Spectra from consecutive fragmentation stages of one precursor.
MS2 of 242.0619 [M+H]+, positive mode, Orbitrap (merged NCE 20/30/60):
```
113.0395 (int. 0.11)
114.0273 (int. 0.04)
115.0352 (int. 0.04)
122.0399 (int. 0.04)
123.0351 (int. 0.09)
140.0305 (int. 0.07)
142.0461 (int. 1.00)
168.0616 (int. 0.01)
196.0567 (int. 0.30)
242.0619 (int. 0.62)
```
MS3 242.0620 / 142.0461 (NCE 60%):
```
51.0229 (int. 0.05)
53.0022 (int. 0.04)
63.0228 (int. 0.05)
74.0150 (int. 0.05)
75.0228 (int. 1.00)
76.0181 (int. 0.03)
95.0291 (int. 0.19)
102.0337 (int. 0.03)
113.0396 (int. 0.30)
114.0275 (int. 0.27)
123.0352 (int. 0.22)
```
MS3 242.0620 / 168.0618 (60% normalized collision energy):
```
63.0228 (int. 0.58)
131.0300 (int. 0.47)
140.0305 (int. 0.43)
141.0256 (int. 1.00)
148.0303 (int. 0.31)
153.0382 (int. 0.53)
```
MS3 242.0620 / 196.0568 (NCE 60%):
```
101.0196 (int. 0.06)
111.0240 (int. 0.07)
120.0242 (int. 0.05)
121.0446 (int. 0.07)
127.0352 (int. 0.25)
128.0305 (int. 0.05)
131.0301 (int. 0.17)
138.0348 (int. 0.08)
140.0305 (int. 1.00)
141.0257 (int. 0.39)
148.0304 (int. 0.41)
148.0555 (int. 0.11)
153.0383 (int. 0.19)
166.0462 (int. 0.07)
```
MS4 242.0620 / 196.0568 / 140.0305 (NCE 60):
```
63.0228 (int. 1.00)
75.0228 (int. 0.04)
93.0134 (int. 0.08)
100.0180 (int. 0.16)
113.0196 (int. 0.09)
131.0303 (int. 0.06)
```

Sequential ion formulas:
C11H10F2NO3+, minus C4H4O3 gives C7H6F2N+
C11H10F2NO3+, minus C2H2O3 gives C9H8F2N+
C11H10F2NO3+, minus CH2O2 gives C10H8F2NO+, minus C3H4O gives C7H4F2N+
Question: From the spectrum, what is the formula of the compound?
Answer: C11H9F2NO3
Question: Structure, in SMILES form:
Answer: O=C(O)C1CC(=O)N(c2ccc(F)cc2F)C1
